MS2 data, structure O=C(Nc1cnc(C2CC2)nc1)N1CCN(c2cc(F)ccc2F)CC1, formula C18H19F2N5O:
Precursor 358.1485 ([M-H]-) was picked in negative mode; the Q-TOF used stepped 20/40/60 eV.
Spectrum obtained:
m/z 113.020 | int 2 | annotation C6H3F2-
m/z 128.031 | int 18 | annotation C6H4F2N-
m/z 134.072 | int 3 | annotation C7H8N3-
m/z 177.083 | int 6 | annotation C10H10FN2-
m/z 197.089 | int 100 | annotation C10H11F2N2-
m/z 358.148 | int 80 | annotation C18H18F2N5O-
CCS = 201.6
